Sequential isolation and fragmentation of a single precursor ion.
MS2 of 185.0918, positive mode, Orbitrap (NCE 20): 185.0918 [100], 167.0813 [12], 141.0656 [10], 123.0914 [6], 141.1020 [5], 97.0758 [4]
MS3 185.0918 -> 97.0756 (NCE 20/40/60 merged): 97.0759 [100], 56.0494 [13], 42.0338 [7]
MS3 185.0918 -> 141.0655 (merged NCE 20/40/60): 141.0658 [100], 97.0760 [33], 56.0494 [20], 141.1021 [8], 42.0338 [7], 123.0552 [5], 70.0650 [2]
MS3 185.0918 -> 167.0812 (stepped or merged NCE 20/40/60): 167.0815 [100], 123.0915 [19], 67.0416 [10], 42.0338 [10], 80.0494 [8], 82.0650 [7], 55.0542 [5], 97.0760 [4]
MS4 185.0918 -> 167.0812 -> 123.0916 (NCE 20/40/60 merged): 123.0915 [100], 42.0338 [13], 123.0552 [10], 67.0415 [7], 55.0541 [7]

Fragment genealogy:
C8H13N2O3+ -(C3H4O3)-> C5H9N2+
C8H13N2O3+ -(C2H4O)-> C6H9N2O2+
C8H13N2O3+ -(H2O)-> C8H11N2O2+ -(CO2)-> C7H11N2+
Ion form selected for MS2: [M+H]+
Formula: C8H12N2O3
Propose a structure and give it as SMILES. Cc1nn(CCO)c(C)c1C(=O)O
What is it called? 1-(2-hydroxyethyl)-3,5-dimethyl-1H-pyrazole-4-carboxylic acid
